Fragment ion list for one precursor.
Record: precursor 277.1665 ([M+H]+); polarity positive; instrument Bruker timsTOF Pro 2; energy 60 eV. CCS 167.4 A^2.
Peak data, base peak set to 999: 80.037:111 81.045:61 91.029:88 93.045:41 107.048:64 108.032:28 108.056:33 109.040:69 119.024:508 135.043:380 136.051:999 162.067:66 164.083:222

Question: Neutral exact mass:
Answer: 276.1586
Question: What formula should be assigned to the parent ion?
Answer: C14H21N4O2+
Question: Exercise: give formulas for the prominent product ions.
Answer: 164.083 C8H10N3O+, 136.051 C6H6N3O+, 119.024 C6H3N2O+, 91.029 C5H3N2+, 80.037 C4H4N2+
Question: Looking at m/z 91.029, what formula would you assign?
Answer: C5H3N2+
Question: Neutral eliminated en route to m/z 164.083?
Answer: C6H11NO
Question: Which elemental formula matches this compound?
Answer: C14H20N4O2
Question: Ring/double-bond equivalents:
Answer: 7
Question: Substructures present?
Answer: amide; urea; pyridine; pyrrolidine
Question: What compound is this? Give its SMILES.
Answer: CCN(C(C)=O)c1ccc(NC(=O)N2CCCC2)cn1
